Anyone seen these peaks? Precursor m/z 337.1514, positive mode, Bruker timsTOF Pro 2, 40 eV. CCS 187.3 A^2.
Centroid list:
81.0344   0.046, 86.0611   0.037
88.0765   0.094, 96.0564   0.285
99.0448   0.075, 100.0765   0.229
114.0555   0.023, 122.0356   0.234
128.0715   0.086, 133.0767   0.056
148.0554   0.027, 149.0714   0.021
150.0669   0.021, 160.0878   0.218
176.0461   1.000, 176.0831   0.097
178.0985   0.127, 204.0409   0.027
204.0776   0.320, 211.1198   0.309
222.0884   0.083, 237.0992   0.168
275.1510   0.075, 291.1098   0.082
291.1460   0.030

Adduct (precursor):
[M+H]+
Molecular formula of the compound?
C15H20N4O5
Q: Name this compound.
1-({1-[2-(morpholin-4-yl)-2-oxoethyl]-1H-pyrazol-4-yl}carbamoyl)cyclobutane-1-carboxylic acid
Inferred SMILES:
O=C(Cn1cc(NC(=O)C2(C(=O)O)CCC2)cn1)N1CCOCC1
